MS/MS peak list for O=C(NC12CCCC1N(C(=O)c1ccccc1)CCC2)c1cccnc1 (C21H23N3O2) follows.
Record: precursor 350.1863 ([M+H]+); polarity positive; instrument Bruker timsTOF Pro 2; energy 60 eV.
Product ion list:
MZ: [77.039,79.055,91.055,96.081,105.034,124.113]
abundance: [1.00,0.06,0.02,0.04,0.96,0.05]
label: ["C6H5+","C6H7+","C7H7+","C6H10N+","C7H5O+","C8H14N+"]
Collision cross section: 186.3
